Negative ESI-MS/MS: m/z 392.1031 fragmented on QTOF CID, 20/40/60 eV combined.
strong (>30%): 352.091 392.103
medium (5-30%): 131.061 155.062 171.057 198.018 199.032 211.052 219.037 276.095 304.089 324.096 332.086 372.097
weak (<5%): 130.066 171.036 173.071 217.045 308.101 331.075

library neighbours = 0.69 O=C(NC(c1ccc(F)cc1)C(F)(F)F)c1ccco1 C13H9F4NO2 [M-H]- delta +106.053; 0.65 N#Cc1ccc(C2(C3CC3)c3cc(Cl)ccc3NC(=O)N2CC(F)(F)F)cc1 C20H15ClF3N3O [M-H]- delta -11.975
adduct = [M-H]-
neutral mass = 393.1100
formula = C19H15F4N3O2
precursor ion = C19H14F4N3O2-
neutral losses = FH (hydrogen fluoride) to 372.097
rdbe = 12
smiles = Cc1ccc(-n2[nH]c(C(=O)NC(c3ccc(F)cc3)C(F)(F)F)cc2=O)cc1
